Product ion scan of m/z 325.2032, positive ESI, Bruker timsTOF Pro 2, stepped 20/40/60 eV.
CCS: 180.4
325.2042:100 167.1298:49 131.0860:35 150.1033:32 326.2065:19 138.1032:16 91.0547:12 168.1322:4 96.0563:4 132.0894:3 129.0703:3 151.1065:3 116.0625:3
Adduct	[M+H]+
Neutral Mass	324.1950
Candidate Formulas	C19H24N4O (+2.8 ppm), C11H28N6O3S (+4.8 ppm), C14H30FN2O3P (-5.8 ppm), C12H21FN10 (+7.6 ppm); 23 CHNOPSFCl formulas within 10 ppm
Formula	C19H24N4O
Diagnostic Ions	91.0547 = benzyl/tropylium
Groups	amide; benzene ring
Smiles	O=C(NCc1nnc2n1CCCCC2)C1CCCc2ccccc21
